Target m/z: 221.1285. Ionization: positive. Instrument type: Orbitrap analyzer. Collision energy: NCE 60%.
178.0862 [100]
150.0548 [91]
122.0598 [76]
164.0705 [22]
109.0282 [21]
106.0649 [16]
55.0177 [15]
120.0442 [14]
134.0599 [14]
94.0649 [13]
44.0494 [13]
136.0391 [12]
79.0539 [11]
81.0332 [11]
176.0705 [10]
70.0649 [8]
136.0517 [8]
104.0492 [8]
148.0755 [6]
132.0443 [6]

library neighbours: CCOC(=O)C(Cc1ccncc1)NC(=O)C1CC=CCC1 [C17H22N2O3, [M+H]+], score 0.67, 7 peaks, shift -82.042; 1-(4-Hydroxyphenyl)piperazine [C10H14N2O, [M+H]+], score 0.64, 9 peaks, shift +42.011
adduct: [M+H]+
formula: C12H16N2O2
smiles: N1(c2cccc3c2OCCO3)CCNCC1
name: Eltoprazine
